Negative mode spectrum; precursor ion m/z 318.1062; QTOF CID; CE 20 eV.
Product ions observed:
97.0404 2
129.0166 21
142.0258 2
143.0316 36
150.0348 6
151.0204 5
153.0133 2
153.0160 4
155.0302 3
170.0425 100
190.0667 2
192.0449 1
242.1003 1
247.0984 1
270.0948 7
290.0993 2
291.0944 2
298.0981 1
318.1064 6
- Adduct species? [M-H]-
- Anyone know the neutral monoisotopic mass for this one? 319.1132
- Formula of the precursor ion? C16H14F2N3O2-
- Annotated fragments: 170.0425 C8H6F2NO-; 143.0316 C7H5F2O-; 129.0166 C6H3F2O-
- Fragment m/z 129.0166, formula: C6H3F2O-
- Going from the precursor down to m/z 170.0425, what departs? C8H8N2O
- Identify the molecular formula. C16H15F2N3O2
- Degrees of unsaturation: 10
- Which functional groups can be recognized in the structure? amide; benzene ring; aryl fluoride; alkyne
- Putative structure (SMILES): C#CCCC1(CCC(=O)NC2COc3cc(F)cc(F)c32)N=N1
- Chemical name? 3-[3-(but-3-yn-1-yl)-3H-diazirin-3-yl]-N-(4,6-difluoro-2,3-dihydro-1-benzofuran-3-yl)propanamide
